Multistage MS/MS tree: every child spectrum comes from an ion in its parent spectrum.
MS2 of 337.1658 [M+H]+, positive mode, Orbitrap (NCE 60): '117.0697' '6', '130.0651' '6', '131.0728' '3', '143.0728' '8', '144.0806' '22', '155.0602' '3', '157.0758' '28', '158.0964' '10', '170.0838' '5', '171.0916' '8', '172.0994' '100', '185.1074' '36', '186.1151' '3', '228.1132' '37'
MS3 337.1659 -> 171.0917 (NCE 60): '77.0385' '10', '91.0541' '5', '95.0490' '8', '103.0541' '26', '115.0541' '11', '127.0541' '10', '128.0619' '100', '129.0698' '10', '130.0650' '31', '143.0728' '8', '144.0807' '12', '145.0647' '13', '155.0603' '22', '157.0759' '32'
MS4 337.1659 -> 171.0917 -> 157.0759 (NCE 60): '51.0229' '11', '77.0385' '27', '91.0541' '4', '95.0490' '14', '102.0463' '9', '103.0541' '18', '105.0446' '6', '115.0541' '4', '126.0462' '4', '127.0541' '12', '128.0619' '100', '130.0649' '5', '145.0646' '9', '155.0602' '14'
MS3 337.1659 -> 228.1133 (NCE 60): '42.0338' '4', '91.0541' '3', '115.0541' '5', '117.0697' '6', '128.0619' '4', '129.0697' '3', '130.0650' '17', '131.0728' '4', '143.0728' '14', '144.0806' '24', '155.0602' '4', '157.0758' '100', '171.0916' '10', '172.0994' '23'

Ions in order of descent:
C19H21N4O2+ -(C8H10N2O2)-> C11H11N2+ -(CH2)-> C10H9N2+
C19H21N4O2+ -(C6H7NO)-> C13H14N3O+
1. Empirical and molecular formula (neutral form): C19H20N4O2
2. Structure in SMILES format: Cn1nccc1-c1ccc(CCNC(=O)c2cc(C3CC3)on2)cc1
